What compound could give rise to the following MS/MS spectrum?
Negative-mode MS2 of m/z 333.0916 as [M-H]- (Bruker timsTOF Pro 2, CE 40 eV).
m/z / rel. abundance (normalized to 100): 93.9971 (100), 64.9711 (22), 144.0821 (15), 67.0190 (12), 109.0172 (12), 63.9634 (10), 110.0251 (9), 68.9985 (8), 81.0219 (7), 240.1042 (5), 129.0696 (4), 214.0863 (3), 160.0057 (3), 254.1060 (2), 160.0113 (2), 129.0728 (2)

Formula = C16H18N2O4S
Smiles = c12cccc(C)c1CCC2NC(=O)c1coc(S(=O)(=O)NC)c1
Name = N-(4-methyl-2,3-dihydro-1H-inden-1-yl)-5-(methylsulfamoyl)furan-3-carboxamide
